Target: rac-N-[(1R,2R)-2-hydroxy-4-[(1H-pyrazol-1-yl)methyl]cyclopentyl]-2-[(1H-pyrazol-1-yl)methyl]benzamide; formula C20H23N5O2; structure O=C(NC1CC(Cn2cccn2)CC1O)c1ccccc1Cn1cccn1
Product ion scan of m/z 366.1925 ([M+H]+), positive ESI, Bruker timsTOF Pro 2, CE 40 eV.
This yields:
S, 30-100% | 185.0716
M, 5-30% | 69.0457, 79.0550, 97.0650, 134.0604, 157.0766, 165.1029, 212.1072, 230.1181
W, 0-5% | 77.0394, 116.0499, 130.0654, 146.0605, 147.0925, 158.0607, 298.1554
CCS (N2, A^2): 189.5
